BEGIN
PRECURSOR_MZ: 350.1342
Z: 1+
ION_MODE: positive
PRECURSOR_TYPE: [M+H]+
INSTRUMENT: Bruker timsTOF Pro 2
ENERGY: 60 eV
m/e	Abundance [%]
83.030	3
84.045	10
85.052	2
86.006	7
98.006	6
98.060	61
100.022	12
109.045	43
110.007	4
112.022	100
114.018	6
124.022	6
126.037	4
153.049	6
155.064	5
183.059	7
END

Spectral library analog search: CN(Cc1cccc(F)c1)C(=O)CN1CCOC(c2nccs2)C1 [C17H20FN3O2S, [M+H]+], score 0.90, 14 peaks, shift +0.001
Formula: C17H20FN3O2S
What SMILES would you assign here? CN(Cc1ccccc1F)C(=O)CN1CCOC(c2nccs2)C1
